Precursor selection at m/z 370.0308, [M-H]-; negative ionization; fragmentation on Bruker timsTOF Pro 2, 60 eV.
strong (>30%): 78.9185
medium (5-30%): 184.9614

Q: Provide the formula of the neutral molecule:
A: C15H18BrNO5
Q: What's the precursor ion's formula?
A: C15H17BrNO5-
Q: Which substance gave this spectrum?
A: 4-[2-(2-bromo-4-methylphenoxy)propanoyl]morpholine-2-carboxylic acid
Q: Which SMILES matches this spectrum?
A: Cc1ccc(OC(C)C(=O)N2CCOC(C(=O)O)C2)c(Br)c1
